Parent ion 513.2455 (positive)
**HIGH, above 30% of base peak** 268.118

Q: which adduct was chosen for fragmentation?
[2M+Na]+
Top-ranked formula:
C12H15N5O
Instrument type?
Bruker timsTOF Pro 2
Energy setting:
20 eV
Collision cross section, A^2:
214.5
